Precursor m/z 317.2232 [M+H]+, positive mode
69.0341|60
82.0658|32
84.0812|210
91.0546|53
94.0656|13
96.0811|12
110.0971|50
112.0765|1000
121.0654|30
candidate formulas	C12H28N8S (+0.5 ppm), C19H28N2O2 (+2.7 ppm), C16H32N2O2S (-8.0 ppm); 12 CHNOPSFCl formulas within 10 ppm
formula	C19H28N2O2
fragments	112.0765 C6H10NO+, 110.0971 C7H12N+, 91.0546 C7H7+, 84.0812 C5H10N+, 82.0658 C5H8N+, 69.0341 C4H5O+
rdbe	7
smiles	COc1ccccc1CC1CCN(CCN2CCCC2=O)CC1
instrument	Bruker timsTOF Pro 2
collision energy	60 eV
